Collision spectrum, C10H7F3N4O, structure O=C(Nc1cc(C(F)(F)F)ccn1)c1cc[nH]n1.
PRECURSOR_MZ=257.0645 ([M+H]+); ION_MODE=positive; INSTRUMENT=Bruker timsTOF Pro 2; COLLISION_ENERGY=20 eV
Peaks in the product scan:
mass/charge  Int.
95.0244      100
146.0220     2
163.0486     36
239.0545     43
257.0651     85
CCS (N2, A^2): 148.0
